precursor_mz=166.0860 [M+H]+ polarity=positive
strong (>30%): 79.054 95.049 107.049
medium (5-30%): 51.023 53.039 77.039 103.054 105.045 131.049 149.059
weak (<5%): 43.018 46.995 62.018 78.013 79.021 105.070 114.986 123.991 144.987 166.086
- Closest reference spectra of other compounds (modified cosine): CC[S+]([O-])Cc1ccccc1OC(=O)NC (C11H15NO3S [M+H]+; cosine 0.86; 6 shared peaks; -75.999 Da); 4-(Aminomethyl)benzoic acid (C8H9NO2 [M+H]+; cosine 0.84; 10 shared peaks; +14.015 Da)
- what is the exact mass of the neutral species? 165.0790
- Top-ranked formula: C9H11NO2
- Which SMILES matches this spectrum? NC(CC(=O)O)c1ccccc1
- MS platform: Orbitrap ID-X, MSn scans merged into one pseudo-MS2
- CE: NCE 15/20/40/60 merged
